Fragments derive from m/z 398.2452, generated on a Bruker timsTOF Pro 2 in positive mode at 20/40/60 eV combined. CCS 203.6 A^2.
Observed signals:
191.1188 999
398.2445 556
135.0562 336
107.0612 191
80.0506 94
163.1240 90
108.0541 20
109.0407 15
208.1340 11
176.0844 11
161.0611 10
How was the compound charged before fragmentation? [M+H]+. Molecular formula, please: C23H31N3O3. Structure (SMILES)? COc1cc(OC)cc(C2CCN(C(=O)c3cnn(CC(C)C)c3C3CC3)C2)c1.
